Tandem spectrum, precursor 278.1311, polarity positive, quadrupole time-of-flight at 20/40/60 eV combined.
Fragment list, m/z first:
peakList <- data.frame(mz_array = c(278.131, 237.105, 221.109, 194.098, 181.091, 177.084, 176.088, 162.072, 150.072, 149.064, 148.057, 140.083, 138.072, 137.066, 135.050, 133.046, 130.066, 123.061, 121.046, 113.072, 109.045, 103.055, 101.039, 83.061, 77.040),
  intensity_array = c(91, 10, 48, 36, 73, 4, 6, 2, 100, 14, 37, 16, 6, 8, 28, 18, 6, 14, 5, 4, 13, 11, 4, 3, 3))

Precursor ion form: [M+H]+. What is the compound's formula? C14H16FN3O2. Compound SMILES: Cc1nonc1CN1CCOC(c2cccc(F)c2)C1.
